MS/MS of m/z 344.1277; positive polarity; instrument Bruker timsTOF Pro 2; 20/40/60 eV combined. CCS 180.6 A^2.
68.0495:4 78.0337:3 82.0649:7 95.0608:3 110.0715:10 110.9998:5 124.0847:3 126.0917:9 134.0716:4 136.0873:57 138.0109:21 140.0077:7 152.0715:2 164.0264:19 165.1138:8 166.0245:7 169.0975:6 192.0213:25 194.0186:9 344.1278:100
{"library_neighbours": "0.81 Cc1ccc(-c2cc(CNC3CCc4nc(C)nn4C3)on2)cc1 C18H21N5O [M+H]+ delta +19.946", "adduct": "[M+H]+", "neutral_mass": "343.1200", "formula": "C17H18ClN5O", "smiles": "Cc1nc2n(n1)CC(NCc1cc(-c3ccc(Cl)cc3)no1)CC2", "name": "N-{[3-(4-chlorophenyl)-1,2-oxazol-5-yl]methyl}-2-methyl-5H,6H,7H,8H-[1,2,4]triazolo[1,5-a]pyridin-6-amine"}
